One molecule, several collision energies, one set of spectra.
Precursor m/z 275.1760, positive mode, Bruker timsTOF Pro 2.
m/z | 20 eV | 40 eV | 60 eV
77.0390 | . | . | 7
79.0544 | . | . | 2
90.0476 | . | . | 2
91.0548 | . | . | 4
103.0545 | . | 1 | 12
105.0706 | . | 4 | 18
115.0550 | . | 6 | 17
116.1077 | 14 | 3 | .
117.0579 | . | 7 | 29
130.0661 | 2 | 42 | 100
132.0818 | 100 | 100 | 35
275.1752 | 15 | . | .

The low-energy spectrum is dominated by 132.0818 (C9H10N+), the high-energy spectrum by 130.0661 (C9H8N+).
1. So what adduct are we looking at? [M+H]+
2. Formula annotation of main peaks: 132.0818 C9H10N+, 130.0661 C9H8N+, 117.0579 C8H7N+, 116.1077 C6H14NO+, 115.0550 C9H7+, 105.0706 C8H9+, 103.0545 C8H7+
3. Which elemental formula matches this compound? C16H22N2O2
4. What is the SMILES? c12ccccc1CNC(C(=O)N(C)C1CCOCC1)C2
5. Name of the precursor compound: N-methyl-N-(oxan-4-yl)-1,2,3,4-tetrahydroisoquinoline-3-carboxamide
